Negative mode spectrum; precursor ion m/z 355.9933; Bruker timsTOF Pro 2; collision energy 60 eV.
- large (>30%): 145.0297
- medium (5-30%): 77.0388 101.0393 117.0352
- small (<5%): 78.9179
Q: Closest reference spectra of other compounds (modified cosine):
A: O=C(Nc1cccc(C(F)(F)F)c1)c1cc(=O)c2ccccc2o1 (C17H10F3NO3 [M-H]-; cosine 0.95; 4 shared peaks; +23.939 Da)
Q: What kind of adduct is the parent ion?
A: [M-H]-
Q: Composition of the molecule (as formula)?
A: C17H12BrNO3
Q: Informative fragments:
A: 78.9179 = bromide
Q: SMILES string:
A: c1ccc2oc(C(=O)Nc3ccc(Br)cc3C)cc(=O)c2c1
